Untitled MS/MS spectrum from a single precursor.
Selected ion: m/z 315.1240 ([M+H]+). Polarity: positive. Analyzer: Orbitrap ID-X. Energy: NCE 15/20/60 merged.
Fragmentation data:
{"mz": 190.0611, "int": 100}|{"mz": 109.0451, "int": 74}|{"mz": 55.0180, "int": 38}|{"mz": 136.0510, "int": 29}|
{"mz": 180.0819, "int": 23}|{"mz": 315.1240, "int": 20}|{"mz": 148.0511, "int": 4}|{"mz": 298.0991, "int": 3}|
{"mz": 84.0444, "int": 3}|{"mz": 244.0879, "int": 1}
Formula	C16H15FN4O2
Smiles	O=C(CCn1ccn2nccc2c1=O)NCc1ccc(F)cc1
